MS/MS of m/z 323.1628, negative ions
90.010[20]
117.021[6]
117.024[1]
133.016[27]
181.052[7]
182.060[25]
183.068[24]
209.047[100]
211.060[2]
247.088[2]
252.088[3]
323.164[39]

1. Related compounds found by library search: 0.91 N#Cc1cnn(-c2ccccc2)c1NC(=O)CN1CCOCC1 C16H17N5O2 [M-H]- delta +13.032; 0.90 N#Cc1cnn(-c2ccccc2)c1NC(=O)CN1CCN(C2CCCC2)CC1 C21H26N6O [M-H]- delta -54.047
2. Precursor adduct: [M-H]-
3. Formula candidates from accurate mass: C17H20N6O (+0.7 ppm), C15H30FO2PS (+3.9 ppm), C14H26F2N2O2S (+5.5 ppm), C11H25ClN6O3 (+7.4 ppm); 33 CHNOPSFCl formulas within 10 ppm
4. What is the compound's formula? C17H20N6O
5. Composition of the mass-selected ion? C17H19N6O-
6. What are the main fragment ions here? 209.047 C11H5N4O-; 183.068 C10H7N4-; 133.016 C5HN4O-
7. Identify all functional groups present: amide, tertiary amine, nitrile, benzene ring, piperazine, pyrazole
8. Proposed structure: CN1CCN(CC(=O)Nc2c(C#N)cnn2-c2ccccc2)CC1
9. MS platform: Bruker timsTOF Pro 2
10. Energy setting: 40 eV
11. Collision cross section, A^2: 180.6
